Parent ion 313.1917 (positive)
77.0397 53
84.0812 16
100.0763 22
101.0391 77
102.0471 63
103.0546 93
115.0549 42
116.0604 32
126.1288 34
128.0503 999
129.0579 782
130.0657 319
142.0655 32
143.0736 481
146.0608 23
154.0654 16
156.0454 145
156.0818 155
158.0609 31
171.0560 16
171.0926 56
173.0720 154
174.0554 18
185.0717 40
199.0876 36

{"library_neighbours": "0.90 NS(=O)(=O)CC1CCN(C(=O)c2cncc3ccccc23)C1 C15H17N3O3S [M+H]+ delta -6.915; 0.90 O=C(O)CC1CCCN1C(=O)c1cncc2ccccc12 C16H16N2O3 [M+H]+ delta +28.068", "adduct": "[M+H]+", "formula": "C19H24N2O2", "precursor_ion": "C19H25N2O2+", "fragments": "173.0720 C10H9N2O+, 156.0454 C10H6NO+, 130.0657 C9H8N+, 129.0579 C9H7N+, 128.0503 C9H6N+", "diagnostic_ions": "77.0397 = phenyl", "smiles": "CC(C)CC1(CO)CCCN1C(=O)c1cncc2ccccc12", "name": "[1-(isoquinoline-4-carbonyl)-2-(2-methylpropyl)pyrrolidin-2-yl]methanol", "instrument": "Bruker timsTOF Pro 2", "collision_energy": "60 eV", "ccs": "176.9"}
